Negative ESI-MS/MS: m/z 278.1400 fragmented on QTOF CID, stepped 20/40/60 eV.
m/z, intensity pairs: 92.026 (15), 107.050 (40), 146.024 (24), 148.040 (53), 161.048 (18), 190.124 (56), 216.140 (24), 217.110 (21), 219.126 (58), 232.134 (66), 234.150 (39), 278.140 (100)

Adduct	[M-H]-
Formula	C15H21NO4
Groups	carboxylic acid, amide, methoxy, benzene ring
Smiles	COc1ccc(C(=O)N(CC(=O)O)CC(C)(C)C)cc1
